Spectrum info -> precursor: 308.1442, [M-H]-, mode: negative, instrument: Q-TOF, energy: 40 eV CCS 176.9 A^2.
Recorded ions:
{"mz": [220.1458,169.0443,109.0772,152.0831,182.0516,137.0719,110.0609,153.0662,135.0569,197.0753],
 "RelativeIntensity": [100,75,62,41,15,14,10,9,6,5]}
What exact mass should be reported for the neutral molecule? 309.1511. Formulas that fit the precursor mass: C15H23N3O2S (+1.2 ppm), C13H25FNO4P (+3.1 ppm), C10H18F3N7O (-3.3 ppm), C16H24NO3P (+6.8 ppm); 27 CHNOPSFCl formulas within 10 ppm. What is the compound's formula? C15H23N3O2S. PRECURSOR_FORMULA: C15H22N3O2S-. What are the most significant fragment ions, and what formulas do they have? 182.0516 C8H10N2OS-, 169.0443 C7H9N2OS-, 137.0719 C7H9N2O-, 110.0609 C6H8NO-, 109.0772 C6H9N2-. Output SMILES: CCCc1cc(O)nc(SC(C)C(=O)NC2CCCC2)n1.
